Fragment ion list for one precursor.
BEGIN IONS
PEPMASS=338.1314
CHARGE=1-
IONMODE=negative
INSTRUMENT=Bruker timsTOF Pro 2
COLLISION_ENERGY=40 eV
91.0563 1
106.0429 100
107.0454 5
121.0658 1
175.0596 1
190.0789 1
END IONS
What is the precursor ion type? [M-H]-. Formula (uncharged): C19H18FN3O2. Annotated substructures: amide; methoxy; benzene ring; imidazole; aryl fluoride. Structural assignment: COc1ccccc1CC(=O)Nc1c(-c2ccc(F)cc2)ncn1C.
